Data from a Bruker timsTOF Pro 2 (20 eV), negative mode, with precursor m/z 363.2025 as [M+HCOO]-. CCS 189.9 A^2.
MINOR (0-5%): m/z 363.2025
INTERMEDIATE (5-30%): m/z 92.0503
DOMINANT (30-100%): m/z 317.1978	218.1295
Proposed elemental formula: C17H26N4O2
Annotation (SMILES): CC(C)(C)NC(=O)N1CCC(NC(=O)Cc2cccnc2)CC1
Exam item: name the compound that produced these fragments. N-tert-butyl-4-[2-(pyridin-3-yl)acetamido]piperidine-1-carboxamide
